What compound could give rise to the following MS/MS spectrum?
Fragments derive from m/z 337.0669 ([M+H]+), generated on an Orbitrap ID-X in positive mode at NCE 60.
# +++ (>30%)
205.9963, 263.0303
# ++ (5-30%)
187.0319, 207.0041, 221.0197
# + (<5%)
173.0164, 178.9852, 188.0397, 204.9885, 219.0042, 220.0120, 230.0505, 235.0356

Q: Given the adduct [M+H]+, what is the neutral mass? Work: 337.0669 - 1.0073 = 336.0596 Da.
Mass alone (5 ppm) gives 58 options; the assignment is C15H16N2O3S2, error -1.8 ppm, RDBE 9.
Breaking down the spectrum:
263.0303 C12H11N2OS2+, loss of C3H6O2
230.0505 C12H10N2OS+, loss of C3H7O2S
221.0197 C10H9N2S2+, loss of C5H8O3
220.0120 C10H8N2S2+, loss of C5H9O3
207.0041 C9H7N2S2+, loss of C6H10O3
205.9963 C9H6N2S2+, loss of C6H11O3
187.0319 C10H7N2S+, loss of C5H10O3S
The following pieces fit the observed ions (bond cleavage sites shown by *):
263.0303 *C1CCc2sc3ncnc(SCC(C)=O)c3c21
221.0197 *CSc1ncnc2sc3c(c12)C(*)CC3
220.0120 *CSc1ncnc2sc3c(c12)C(*)CC3
207.0041 *Sc1ncnc2sc3c(c12)C(*)CC3
We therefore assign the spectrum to CCOC(=O)C1CCc2sc3ncnc(SCC(C)=O)c3c21, a compound of formula C15H16N2O3S2.
Mirror-image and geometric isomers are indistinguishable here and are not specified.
